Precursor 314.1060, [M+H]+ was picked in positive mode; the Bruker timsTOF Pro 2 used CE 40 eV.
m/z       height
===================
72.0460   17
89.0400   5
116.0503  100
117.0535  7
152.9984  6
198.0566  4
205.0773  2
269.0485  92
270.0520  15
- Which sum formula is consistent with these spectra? C17H16ClN3O
- Compound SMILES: CN(C)C(=O)c1ccc(NCc2ccc(C#N)cc2)cc1Cl
